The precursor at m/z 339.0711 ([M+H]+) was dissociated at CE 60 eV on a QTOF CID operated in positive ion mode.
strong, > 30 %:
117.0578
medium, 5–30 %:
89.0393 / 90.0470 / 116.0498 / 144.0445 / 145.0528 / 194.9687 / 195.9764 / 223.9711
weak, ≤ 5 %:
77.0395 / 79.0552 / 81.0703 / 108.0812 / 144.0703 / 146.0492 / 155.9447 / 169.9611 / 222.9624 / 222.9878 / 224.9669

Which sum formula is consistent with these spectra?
C15H19BrN2O2
Structure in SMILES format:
O=C(NCC1CCCC1O)c1cc(Br)cnc1C1CC1
